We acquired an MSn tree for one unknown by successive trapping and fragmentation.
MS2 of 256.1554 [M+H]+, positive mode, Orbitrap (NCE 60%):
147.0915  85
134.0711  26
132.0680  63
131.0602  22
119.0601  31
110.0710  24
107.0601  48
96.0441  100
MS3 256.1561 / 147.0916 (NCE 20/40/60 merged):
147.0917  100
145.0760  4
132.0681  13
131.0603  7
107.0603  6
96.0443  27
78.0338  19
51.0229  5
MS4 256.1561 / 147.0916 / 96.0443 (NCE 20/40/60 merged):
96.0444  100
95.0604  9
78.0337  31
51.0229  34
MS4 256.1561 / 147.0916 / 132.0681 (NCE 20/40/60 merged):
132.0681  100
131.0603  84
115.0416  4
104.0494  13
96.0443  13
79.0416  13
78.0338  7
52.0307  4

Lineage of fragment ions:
C14H18N5+, minus C5H7N3 gives C9H11N2+, minus CH3 gives C8H8N2+
Q: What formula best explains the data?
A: C14H17N5
Q: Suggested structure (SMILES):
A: Cc1cc(NC2CCN(c3ccccn3)C2)ncn1
Q: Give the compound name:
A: 6-methyl-N-[1-(pyridin-2-yl)pyrrolidin-3-yl]pyrimidin-4-amine
